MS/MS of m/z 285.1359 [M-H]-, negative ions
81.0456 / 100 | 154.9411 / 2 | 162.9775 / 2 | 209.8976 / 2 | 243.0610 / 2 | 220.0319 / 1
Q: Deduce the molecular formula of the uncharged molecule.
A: C15H18N4O2
Q: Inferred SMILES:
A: CCNC(=O)c1ccc(C)c(NC(=O)c2cncn2C)c1
Q: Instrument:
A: Bruker timsTOF Pro 2
Q: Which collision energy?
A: 60 eV
Q: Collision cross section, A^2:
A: 192.9
